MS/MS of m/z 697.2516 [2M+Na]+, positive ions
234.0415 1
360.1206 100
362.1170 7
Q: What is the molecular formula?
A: C15H20ClN5O2
Q: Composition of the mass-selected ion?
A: C30H40Cl2N10NaO4+
Q: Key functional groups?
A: amide; pyrazole; aryl chloride
Q: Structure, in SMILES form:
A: CCc1n[nH]c(C(=O)NC2CCCC2Oc2cnn(C)c2)c1Cl
Q: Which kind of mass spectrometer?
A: Bruker timsTOF Pro 2
Q: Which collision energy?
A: 40 eV
Q: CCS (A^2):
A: 249.1
